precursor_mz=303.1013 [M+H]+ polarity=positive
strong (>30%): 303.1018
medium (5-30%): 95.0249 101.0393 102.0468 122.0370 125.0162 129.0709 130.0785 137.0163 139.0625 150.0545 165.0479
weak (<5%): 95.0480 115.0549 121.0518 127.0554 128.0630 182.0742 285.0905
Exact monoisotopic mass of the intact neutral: 302.0934. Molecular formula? C15H15ClN4O. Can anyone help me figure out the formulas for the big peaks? 137.0163 C8H6Cl+; 130.0785 C10H10+; 129.0709 C10H9+. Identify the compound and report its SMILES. Nc1ncncc1C(=O)NCC1(c2ccc(Cl)cc2)CC1. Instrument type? Bruker timsTOF Pro 2. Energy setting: stepped 20/40/60 eV. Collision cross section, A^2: 171.5.
